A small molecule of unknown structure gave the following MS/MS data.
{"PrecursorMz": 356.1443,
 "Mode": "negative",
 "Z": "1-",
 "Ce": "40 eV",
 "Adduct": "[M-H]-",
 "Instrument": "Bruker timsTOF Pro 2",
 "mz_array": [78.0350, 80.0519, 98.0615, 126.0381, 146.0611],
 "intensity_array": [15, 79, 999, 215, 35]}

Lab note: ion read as [M-H]-, so M = 356.1443 + 1.0073 = 357.1516 Da.
Taking C19H23N3O2S from the 68 candidates at 10 ppm (+1.3 ppm error, RDBE 10).
How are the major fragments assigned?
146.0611 C9H8NO-, loss of C10H14N2OS
126.0381 C6H8NS-, loss of C13H14N2O2
98.0615 C5H8NO-, loss of C14H14N2OS
80.0519 C5H6N-, loss of C14H16N2O2S
Parts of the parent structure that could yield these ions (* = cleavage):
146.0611 *c1ccc(CN(*)C(C)=O)cc1
126.0381 *c1cnc(CCC)s1
98.0615 *N(C(C)=O)C1CC1
The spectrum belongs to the C19H23N3O2S compound CCCc1ncc(C(=O)Nc2ccc(CN(C(C)=O)C3CC3)cc2)s1.
